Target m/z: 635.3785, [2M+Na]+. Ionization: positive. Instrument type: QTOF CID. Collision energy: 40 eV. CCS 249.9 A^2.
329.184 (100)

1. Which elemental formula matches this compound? C17H26N2O3
2. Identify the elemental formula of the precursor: C34H52N4NaO6+
3. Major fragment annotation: 329.184 C17H26N2NaO3+
